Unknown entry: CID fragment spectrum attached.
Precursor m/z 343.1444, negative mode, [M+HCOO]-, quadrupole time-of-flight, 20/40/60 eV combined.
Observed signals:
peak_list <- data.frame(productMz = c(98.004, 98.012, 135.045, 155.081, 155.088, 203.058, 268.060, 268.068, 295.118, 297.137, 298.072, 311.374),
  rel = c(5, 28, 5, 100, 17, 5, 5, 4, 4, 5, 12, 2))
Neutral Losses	CH2O2 (formic acid from the adduct) to 297.137
Formula	C13H22N4O2S
Smiles	Cc1ncc(CN(C)C(=O)C(NC(N)=O)C(C)(C)C)s1
